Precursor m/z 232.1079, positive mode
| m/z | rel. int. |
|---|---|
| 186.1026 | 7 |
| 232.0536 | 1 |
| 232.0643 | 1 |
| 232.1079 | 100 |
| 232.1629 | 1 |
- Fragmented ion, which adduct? [M+H]+
- Neutral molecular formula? C12H13N3O2
- Assign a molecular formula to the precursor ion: C12H14N3O2+
- Fragmentation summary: 186.1026 C11H12N3+
- Degree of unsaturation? 8
- Structure, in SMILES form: Cc1nn(-c2ccccn2)c(C)c1CC(=O)O
- Which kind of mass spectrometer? Orbitrap ID-X
- CE: 20% (normalized)
